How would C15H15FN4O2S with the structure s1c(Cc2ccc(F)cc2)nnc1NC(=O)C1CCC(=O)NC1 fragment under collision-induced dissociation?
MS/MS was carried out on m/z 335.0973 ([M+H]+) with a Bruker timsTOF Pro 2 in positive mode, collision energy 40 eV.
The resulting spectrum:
m/z          Abundance    Ion
75.0013      22
98.0604      72           C5H8NO+
109.0453     98           C7H6F+
114.0125     63           C3H4N3S+
193.0238     48           C9H6FN2S+
210.0502     999          C9H9FN3S+
222.0503     61           C10H9FN3S+
236.0295     128          C10H7FN3OS+
262.0817     21           C13H13FN3S+
264.0612     128          C12H11FN3OS+
276.0605     92           C13H11FN3OS+
278.0761     75           C13H13FN3OS+
290.0762     100          C14H13FN3OS+
306.0716     75           C14H13FN3O2S+
318.0717     41           C15H13FN3O2S+
CCS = 182.2
